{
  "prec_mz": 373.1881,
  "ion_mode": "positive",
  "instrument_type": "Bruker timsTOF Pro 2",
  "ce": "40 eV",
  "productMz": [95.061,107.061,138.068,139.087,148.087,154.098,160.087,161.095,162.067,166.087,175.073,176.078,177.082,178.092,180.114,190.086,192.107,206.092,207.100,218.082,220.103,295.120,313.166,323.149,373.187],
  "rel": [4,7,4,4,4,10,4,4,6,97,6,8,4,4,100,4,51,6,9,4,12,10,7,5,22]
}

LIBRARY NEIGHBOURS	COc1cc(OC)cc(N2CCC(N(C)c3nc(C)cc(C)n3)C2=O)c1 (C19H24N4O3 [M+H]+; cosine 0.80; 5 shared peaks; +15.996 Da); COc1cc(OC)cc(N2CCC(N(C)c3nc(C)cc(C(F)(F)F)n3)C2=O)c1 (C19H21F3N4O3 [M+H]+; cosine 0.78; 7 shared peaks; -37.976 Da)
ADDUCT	[M+H]+
NEUTRAL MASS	372.1798
FORMULA	C19H24N4O4
SMILES	C1(=O)C(N(C)c2cc(COC)ncn2)CCN1c1cc(OC)cc(OC)c1
